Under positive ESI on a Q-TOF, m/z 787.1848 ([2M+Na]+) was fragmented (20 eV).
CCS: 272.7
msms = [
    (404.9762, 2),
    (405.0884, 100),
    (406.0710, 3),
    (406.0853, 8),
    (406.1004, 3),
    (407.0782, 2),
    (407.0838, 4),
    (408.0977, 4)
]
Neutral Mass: 382.0987
Formula: C20H18N2O4S
Precursor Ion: C40H36N4NaO8S2+
